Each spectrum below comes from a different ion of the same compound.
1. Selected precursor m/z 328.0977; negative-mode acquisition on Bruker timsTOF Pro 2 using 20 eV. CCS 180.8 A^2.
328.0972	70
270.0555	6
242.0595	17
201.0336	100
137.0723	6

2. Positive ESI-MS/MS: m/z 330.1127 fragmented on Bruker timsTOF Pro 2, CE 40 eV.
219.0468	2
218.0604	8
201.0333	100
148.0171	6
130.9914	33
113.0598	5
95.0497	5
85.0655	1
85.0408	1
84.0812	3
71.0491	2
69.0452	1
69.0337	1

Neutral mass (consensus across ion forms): 329.1050 from 328.0977 as [M-H]-; 329.1054 from 330.1127 as [M+H]+
- Molecular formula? C13H19N3O5S
- What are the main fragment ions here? from the [M-H]- precursor, 270.0555 C10H12N3O4S-; 242.0595 C9H12N3O3S-; 201.0336 C7H9N2O3S-; 137.0723 C7H9N2O-
- Annotated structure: C=C(C)CC(NS(=O)(=O)c1cnn(C2CCOC2)c1)C(=O)O
- Name: 4-methyl-2-[1-(oxolan-3-yl)-1H-pyrazole-4-sulfonamido]pent-4-enoic acid
